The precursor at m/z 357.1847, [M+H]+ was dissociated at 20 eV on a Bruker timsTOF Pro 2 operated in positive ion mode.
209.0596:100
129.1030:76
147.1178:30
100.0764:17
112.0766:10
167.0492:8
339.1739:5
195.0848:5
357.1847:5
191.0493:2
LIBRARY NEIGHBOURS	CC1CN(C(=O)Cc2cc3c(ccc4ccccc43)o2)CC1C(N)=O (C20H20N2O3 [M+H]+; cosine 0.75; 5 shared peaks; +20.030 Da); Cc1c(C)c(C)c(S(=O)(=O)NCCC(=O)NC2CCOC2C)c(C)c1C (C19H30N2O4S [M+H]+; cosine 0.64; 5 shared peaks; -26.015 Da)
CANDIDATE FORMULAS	C17H34ClFS2 (-0.1 ppm), C17H28N2O4S (+1.2 ppm), C17H25FN2O5 (+7.5 ppm), C14H32N2O4S2 (-8.2 ppm); 56 CHNOPSFCl formulas within 10 ppm
FORMULA	C17H28N2O4S
FRAGMENTS	339.1739 C17H27N2O3S+; 147.1178 C11H15+; 129.1030 C6H13N2O+; 112.0766 C6H10NO+; 100.0764 C5H10NO+
SMILES	Cc1c(C)c(C)c(S(=O)(=O)NCCC(=O)NCCCO)c(C)c1C
